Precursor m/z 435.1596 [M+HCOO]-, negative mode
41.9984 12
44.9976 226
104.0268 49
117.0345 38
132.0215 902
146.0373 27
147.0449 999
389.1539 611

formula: C20H26N2O4S
fragments: 389.1539 C20H25N2O4S-; 147.0449 C9H7O2-; 132.0215 C8H4O2-; 117.0345 C8H5O-; 104.0268 C7H4O-
groups: amide; methoxy; tertiary amine; thioether; benzene ring; morpholine; furan
smiles: COc1cccc2cc(C(=O)NCC3(N4CCOCC4)CCSCC3)oc12
instrument: Orbitrap ID-X, MSn scans merged into one pseudo-MS2
collision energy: NCE 15/20/40/60 merged
